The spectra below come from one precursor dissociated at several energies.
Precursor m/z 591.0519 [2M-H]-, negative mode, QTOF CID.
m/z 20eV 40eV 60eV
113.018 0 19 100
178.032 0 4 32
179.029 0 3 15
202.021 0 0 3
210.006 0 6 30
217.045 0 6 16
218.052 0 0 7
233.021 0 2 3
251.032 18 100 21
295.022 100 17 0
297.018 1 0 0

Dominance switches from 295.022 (C12H11N2O3S2-) to 113.018 (C4H5N2S-) across the collision energy range.
{"fragments": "295.022 C12H11N2O3S2-, 251.032 C11H11N2OS2-, 113.018 C4H5N2S-", "formula": "C12H12N2O3S2", "smiles": "Cc1cc(C(=O)NCc2nc(C(=O)O)cs2)c(C)s1"}
